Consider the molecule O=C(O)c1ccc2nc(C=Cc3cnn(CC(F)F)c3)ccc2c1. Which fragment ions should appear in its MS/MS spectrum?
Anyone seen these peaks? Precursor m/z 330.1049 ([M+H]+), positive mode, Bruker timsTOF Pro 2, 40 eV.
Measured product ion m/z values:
Mid-size peaks (5 to 30%): 167.0732, 168.0807, 310.0993
Big peaks (over 30%): 212.0709, 239.0820, 249.0661, 251.0817, 330.1052
CCS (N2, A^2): 172.2
